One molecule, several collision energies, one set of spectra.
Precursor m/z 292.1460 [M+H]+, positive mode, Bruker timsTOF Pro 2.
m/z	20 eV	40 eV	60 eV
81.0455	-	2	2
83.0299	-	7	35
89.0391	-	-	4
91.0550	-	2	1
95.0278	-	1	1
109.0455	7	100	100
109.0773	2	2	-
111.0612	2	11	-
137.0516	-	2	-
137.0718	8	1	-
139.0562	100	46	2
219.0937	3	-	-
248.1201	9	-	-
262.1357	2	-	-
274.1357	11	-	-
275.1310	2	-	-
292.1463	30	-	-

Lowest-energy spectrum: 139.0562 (C8H8FO+) on top. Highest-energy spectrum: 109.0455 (C7H6F+) on top.
FRAGMENTS: 274.1357 C15H17FN3O+, 139.0562 C8H8FO+, 111.0612 C7H8F+, 109.0455 C7H6F+, 83.0299 C5H4F+
FORMULA: C15H18FN3O2
SMILES: COc1ccc(F)cc1CNC1CCOC1c1ccn[nH]1
